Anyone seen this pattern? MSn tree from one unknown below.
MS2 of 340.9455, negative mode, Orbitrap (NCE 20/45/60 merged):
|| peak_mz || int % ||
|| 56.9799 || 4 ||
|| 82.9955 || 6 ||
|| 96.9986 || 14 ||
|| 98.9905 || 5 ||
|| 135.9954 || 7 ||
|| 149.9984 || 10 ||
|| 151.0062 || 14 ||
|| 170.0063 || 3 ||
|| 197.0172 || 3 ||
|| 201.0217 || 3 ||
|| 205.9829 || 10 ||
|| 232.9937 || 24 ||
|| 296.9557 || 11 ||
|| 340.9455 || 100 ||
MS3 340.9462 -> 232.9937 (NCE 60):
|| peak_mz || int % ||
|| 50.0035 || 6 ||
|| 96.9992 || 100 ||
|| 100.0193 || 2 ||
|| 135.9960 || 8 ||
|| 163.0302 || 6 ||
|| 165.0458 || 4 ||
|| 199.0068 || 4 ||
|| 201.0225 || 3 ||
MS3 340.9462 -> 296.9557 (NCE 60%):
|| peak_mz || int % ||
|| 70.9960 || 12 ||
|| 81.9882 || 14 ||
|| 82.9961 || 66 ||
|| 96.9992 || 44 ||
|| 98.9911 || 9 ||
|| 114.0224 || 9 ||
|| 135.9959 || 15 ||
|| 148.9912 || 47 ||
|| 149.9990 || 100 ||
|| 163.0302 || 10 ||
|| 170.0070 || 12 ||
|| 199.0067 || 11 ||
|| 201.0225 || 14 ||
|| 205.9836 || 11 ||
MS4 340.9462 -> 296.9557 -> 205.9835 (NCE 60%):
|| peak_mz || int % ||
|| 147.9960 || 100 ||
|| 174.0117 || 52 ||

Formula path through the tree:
C12H6ClN2O4S2- -(CO2)-> C11H6ClN2O2S2-
{"adduct": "[M-H]-", "formula": "C12H7ClN2O4S2", "smiles": "N#Cc1cc(NS(=O)(=O)c2ccc(C(=O)O)s2)ccc1Cl"}
